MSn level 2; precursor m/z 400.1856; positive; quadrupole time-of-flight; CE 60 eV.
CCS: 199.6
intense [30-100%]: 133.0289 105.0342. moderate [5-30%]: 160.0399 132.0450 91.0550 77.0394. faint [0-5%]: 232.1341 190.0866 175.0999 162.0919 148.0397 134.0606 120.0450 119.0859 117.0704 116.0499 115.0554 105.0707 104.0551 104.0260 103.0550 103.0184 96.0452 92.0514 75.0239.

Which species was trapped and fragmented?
[M+H]+
Which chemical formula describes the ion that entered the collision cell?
C19H25F3N3O3+
Write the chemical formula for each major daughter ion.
190.0866 C11H12NO2+; 160.0399 C9H6NO2+; 133.0289 C8H5O2+
Write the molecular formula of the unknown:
C19H24F3N3O3
How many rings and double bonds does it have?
8
Suggested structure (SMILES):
CCCN(CCC)C(=O)c1cccc(C(=O)N2CC(=O)N(CC(F)(F)F)C2)c1
Name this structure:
3-[4-oxo-3-(2,2,2-trifluoroethyl)imidazolidine-1-carbonyl]-N,N-dipropylbenzamide
